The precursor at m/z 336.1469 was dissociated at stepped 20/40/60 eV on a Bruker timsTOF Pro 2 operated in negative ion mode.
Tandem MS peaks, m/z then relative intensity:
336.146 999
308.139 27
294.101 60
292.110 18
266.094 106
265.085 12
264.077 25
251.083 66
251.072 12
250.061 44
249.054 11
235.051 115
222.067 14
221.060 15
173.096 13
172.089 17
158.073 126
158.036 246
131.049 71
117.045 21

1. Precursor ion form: [M-H]-
2. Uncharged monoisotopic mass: 337.1539
3. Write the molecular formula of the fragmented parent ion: C18H18N5O2-
4. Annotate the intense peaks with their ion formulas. 294.101 C15H12N5O2-; 158.073 C9H8N3-
5. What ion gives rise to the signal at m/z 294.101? C15H12N5O2-
6. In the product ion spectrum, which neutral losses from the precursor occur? C3H6 (propene) to 294.101
7. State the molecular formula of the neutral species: C18H19N5O2
8. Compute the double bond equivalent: 12
9. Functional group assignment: amide, methoxy, benzene ring
10. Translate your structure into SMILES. COc1ccc(C(=O)Nc2ccccc2-c2nnnn2C(C)C)cc1
